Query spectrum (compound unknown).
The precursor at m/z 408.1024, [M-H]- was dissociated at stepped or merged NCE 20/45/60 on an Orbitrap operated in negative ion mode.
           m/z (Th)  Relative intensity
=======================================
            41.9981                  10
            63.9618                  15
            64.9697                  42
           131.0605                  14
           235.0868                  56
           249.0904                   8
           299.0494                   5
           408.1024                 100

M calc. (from [M-H]-): 408.1024 + 1.0073 = 409.1097 Da
Accurate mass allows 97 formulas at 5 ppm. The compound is C21H19N3O4S (+0.1 ppm, 14 rings plus double bonds).
Fragment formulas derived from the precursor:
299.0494 C15H11N2O3S-, loss of C6H7NO
235.0868 C15H11N2O-, loss of C6H7NO3S
64.9697 HO2S-, loss of C21H17N3O2
63.9618 O2S-, loss of C21H18N3O2
Proposed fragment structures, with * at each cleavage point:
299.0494 *S(=O)(=O)c1cccc(-c2nc(-c3ccc(C)cc3)no2)c1
235.0868 *c1cccc(-c2nc(-c3ccc(C)cc3)no2)c1
Confirmed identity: N-[(5-METHYLFURAN-2-YL)METHYL]-3-[3-(4-METHYLPHENYL)-1,2,4-OXADIAZOL-5-YL]BENZENE-1-SULFONAMIDE, C21H19N3O4S, Cc1ccc(-c2noc(-c3cccc(S(=O)(=O)NCc4ccc(C)o4)c3)n2)cc1
